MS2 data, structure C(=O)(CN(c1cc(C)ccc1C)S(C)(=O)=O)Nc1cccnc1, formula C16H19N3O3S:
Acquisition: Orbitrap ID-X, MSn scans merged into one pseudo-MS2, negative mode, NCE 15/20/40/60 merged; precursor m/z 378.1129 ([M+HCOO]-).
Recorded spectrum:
41.9981	6
60.9750	3
63.9619	3
66.0346	2
78.9854	5
93.0454	100
115.0549	2
120.0813	3
130.0655	3
143.0494	5
238.0531	6
254.1287	80
332.1052	25
